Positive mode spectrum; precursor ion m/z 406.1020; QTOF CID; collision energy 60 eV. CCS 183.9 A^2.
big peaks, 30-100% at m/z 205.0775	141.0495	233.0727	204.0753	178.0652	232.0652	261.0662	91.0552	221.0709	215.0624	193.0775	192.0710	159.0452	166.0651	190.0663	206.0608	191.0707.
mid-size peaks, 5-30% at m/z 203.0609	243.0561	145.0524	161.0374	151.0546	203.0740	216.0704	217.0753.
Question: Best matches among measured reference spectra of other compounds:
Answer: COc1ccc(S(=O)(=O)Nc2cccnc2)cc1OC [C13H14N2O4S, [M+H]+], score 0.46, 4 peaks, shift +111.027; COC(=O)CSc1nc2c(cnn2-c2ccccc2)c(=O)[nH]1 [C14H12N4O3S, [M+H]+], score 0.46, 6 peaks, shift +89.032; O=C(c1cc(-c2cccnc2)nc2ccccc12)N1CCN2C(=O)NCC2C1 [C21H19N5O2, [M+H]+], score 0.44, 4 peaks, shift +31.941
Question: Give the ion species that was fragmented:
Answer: [M+H]+
Question: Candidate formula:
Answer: C19H14F3N3O4
Question: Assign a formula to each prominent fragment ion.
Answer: 145.0524 C9H7NO+; 141.0495 C8H7F2+
Question: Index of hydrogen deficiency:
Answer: 13
Question: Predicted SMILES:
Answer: CN(Cc1cccc(C(F)(F)F)c1)C(=O)c1cc(=O)[nH]c2ccc([N+](=O)[O-])cc12
Question: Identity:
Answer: N-methyl-6-nitro-2-oxo-N-{[3-(trifluoromethyl)phenyl]methyl}-1,2-dihydroquinoline-4-carboxamide
